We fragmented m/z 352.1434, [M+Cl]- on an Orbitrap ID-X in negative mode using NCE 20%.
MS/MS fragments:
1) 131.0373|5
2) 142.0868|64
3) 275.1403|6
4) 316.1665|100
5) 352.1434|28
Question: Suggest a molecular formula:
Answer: C17H23N3O3
Question: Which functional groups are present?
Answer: alcohol, urea, benzene ring
Question: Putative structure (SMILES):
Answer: Cc1noc(-c2ccccc2)c1NC(=O)NC(C)(C)C(C)(C)O
Question: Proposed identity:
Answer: 3-(3-hydroxy-2,3-dimethylbutan-2-yl)-1-(3-methyl-5-phenyl-1,2-oxazol-4-yl)urea
